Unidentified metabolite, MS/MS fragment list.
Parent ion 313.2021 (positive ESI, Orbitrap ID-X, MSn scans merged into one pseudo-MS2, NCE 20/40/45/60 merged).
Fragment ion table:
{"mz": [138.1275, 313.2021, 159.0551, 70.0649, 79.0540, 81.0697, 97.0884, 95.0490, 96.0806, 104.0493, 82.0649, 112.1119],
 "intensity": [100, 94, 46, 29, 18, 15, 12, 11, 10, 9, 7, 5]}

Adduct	[M+H]+
Neutral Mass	312.1950
Precursor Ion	C18H25N4O+
Fragments	159.0551 C9H7N2O+; 138.1275 C9H16N+; 97.0884 C6H11N+; 96.0806 C6H10N+; 82.0649 C5H8N+; 81.0697 C6H9+; 79.0540 C6H7+; 70.0649 C4H8N+
Formula	C18H24N4O
Rdbe	9
Class	Benzopyrazoles / Indazoles
Groups	amide; tertiary amine; benzene ring; piperidine; pyrazole
Name	granisetron
Smiles	CN1C2CCCC1CC(NC(=O)c1nn(C)c3ccccc13)C2
